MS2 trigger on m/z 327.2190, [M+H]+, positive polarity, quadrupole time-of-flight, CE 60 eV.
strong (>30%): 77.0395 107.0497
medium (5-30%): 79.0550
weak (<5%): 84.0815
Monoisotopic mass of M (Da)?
326.2107
Determine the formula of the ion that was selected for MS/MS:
C19H27N4O+
Annotated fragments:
107.0497 C7H7O+; 84.0815 C5H10N+; 79.0550 C6H7+; 77.0395 C6H5+
Propose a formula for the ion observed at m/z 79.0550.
C6H7+
Loss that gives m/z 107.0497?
C12H20N4
Which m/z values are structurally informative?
84.0815 = tetrahydropyridinium (piperidine type); 77.0395 = phenyl
What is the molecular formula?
C19H26N4O
Hydrogen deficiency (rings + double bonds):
9
Which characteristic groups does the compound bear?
tertiary amine, benzene ring, piperidine
Structure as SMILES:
c1cc(CN2CCCC(n3cncn3)C2)cc(OC2CCCC2)c1
